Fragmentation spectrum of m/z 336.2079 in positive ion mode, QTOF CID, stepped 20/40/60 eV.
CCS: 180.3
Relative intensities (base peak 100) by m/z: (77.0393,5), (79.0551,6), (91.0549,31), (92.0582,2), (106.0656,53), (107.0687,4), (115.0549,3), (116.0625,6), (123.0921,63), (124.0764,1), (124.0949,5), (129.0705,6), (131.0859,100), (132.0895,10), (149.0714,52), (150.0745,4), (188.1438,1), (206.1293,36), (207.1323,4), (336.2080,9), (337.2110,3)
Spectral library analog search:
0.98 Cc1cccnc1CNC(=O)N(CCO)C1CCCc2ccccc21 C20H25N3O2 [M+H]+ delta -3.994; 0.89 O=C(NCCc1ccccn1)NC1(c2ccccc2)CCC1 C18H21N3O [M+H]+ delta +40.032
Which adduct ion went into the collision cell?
[M+H]+
Determine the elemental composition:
C21H25N3O
Annotate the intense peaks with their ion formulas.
131.0859 C10H11+; 123.0921 C7H11N2+; 106.0656 C7H8N+
Write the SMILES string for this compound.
Cc1cccc(CNC(=O)N(C2CC2)C2CCCc3ccccc32)n1
Compound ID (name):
1-cyclopropyl-3-[(6-methylpyridin-2-yl)methyl]-1-(1,2,3,4-tetrahydronaphthalen-1-yl)urea
